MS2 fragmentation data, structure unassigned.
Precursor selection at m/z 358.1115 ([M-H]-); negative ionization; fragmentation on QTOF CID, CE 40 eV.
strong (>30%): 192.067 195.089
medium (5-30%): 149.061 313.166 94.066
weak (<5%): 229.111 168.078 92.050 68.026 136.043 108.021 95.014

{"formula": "C19H18FNO5", "groups": "carboxylic acid; amide; benzene ring; aryl fluoride", "smiles": "O=C(NCC(C(=O)O)c1ccc(F)cc1)c1cccc2c1OCCCO2"}
